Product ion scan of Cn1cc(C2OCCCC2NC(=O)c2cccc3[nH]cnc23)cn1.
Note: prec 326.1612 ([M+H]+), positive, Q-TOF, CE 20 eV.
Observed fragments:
-----
picco 326.156 int. 2
picco 165.103 int. 100 C9H13N2O+
picco 162.067 int. 76 C8H8N3O+
picco 145.040 int. 44 C8H5N2O+
-----
Collision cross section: 178.3
